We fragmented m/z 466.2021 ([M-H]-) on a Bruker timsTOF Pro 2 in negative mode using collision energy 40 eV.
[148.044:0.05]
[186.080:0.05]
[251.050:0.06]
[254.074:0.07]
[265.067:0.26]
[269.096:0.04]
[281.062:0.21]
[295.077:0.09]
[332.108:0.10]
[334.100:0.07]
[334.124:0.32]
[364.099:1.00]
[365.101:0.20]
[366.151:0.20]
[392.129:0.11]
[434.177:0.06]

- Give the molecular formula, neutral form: C22H33N3O6S
- Peak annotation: 434.177 C21H28N3O5S-; 392.129 C18H22N3O5S-; 366.151 C17H24N3O4S-; 364.099 C16H18N3O5S-; 334.124 C16H20N3O3S-; 332.108 C16H18N3O3S-; 269.096 C12H17N2O3S-; 148.044 C5H10NO2S-
- 2D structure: COc1ccc(S(=O)(=O)N2CCCCC2)cc1NC(=O)C1CCCN1C(=O)OC(C)(C)C
